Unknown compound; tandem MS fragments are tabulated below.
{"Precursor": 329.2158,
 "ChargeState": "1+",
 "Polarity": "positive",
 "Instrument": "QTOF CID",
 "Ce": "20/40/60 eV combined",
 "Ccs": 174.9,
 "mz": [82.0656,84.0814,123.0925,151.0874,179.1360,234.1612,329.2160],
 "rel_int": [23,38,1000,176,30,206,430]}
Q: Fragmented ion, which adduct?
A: [M+H]+
Q: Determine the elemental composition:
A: C16H26F2N4O
Q: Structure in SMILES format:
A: Cc1n[nH]c(C)c1C(C)C(=O)N1CCC(N(C)CC(F)F)CC1
